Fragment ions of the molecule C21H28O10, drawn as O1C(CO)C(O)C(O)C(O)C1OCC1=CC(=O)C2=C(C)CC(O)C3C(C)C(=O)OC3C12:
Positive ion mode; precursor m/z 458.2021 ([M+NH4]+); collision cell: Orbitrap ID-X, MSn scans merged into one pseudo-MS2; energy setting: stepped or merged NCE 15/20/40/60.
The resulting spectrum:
279.1229   999
215.1070   429
159.0805   236
187.1120   171
131.0856   164
91.0542   142
187.0756   117
233.1176   102
169.1014   87
243.1018   85
105.0699   85
261.1121   80
115.0543   80
141.0700   76
144.0571   75
129.0699   66
